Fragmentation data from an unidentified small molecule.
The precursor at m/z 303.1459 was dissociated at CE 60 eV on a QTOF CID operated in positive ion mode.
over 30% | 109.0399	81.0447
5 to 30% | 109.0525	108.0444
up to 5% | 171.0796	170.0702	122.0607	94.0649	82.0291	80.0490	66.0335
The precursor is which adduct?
[M+H]+
What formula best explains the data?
C15H18N4O3
Propose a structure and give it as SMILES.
Cc1nc(C(=O)Nc2ccc(OCC(=O)N(C)C)cc2)c[nH]1
